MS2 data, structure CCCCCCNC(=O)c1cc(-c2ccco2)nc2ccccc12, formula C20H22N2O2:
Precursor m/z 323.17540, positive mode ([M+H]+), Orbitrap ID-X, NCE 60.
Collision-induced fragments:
- moz 167.07303 | int 42
- moz 168.08084 | int 100
- moz 195.06796 | int 39
- moz 196.07568 | int 56
- moz 211.08659 | int 12
- moz 212.07068 | int 26
- moz 239.08162 | int 27
- moz 323.17541 | int 22
